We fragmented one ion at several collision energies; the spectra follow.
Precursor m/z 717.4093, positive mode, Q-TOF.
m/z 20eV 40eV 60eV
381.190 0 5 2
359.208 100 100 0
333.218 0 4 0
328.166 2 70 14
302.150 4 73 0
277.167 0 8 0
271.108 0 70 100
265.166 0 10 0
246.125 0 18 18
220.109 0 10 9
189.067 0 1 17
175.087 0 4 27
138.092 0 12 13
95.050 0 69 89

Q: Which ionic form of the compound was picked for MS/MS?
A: [2M+H]+
Q: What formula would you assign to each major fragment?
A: 359.208 C19H27N4O3+, 328.166 C18H22N3O3+, 302.150 C16H20N3O3+, 246.125 C13H16N3O2+, 189.067 C10H9N2O2+, 175.087 C10H11N2O+, 138.092 C8H12NO+, 95.050 C6H7O+
Q: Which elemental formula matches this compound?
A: C19H26N4O3
Q: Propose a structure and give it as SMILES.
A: CCN(Cc1occc1C)C(=O)C1CCC(=O)N(C)C1c1ccnn1C
